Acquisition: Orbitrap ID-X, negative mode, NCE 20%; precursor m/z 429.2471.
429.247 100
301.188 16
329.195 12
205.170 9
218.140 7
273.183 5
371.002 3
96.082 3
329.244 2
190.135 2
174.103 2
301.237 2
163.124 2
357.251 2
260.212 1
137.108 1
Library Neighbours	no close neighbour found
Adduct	[M-H]-
Formula	C19H30N10O2
Fragments	329.195 C14H21N10-, 273.183 C14H21N6-
Rdbe	10
Smiles	CC(C)(C)n1cc(CN(Cc2cn(CC(=O)O)nn2)Cc2cn(C(C)(C)C)nn2)nn1
Name	BTTAA
